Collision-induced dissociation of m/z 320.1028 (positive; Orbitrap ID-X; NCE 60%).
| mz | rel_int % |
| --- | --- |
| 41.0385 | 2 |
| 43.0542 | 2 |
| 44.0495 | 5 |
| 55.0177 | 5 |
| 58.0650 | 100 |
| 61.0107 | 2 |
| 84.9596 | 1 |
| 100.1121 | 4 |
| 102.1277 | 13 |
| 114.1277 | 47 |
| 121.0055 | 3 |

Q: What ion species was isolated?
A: [M+H]+
Q: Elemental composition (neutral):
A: C9H23NO7P2
Q: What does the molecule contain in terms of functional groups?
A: alcohol; tertiary amine
Q: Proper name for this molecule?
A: Ibandronic Acid
Q: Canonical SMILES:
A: CN(CCCCC)CCC(O)(P(=O)(O)O)P(=O)(O)O
